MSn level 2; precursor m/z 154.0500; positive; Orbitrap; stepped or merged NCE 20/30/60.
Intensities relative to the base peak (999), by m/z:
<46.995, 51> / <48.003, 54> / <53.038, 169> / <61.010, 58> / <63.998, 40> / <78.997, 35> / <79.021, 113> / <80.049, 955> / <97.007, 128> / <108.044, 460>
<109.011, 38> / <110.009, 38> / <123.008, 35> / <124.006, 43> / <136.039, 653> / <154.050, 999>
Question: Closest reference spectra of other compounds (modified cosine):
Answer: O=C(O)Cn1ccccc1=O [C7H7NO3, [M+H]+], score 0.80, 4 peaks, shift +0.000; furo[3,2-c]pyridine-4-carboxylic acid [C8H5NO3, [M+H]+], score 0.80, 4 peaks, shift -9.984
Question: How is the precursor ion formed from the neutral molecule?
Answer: [M+H]+
Question: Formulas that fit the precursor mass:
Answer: C7H7NO3 (+0.9 ppm), C5H9F2NS (+2.3 ppm)
Question: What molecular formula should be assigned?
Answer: C7H7NO3
Question: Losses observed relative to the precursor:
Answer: H2O (water) to 136.039, CH2O2 (formic acid (or H2O + CO)) to 108.044
Question: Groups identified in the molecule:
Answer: carboxylic acid, phenol, aniline nitrogen, benzene ring
Question: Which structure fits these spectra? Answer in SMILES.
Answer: Nc1ccc(O)c(C(=O)O)c1
Question: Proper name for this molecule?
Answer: 5-Aminosalicylic acid
